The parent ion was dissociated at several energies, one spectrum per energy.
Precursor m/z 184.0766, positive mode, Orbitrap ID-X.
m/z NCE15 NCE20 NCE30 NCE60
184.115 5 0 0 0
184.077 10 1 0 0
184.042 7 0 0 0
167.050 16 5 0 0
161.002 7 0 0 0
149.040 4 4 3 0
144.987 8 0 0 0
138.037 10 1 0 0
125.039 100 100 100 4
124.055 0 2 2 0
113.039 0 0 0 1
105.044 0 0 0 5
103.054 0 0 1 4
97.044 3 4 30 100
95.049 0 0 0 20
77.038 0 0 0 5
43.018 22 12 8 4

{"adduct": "[M+H]+", "fragments": "167.050 C9H8FO2+, 97.044 C6H6F+, 43.018 C2H3O+", "formula": "C9H10FNO2", "smiles": "NC(CC(=O)O)c1cccc(F)c1"}
